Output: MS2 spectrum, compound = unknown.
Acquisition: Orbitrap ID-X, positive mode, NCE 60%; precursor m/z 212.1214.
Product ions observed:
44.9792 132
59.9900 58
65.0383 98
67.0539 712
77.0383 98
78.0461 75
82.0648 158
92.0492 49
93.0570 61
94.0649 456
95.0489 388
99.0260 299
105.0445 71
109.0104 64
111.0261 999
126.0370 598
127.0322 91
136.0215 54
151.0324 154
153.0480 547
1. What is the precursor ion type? [M+H]+
2. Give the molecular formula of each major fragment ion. 153.0480 C7H9N2S+, 126.0370 C6H8NS+, 67.0539 C5H7+
3. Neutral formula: C10H17N3S
4. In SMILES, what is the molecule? CCCNC1CCc2nc(N)sc2C1
